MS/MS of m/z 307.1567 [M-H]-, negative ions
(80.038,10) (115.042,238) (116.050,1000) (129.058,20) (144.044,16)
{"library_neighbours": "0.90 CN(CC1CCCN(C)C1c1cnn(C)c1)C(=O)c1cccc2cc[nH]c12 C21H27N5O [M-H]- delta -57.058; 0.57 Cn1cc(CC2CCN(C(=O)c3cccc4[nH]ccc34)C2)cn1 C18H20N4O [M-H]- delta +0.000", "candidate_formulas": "C18H20N4O (+0.9 ppm), C17H24O5 (+5.2 ppm), C13H26FN2O3P (-8.2 ppm); 23 CHNOPSFCl formulas within 10 ppm", "formula": "C18H20N4O", "precursor_ion": "C18H19N4O-", "smiles": "CN(CC1CCc2nccn2C1)C(=O)c1cc2ccccc2[nH]1", "instrument": "Bruker timsTOF Pro 2", "collision_energy": "60 eV", "ccs": "177.8"}
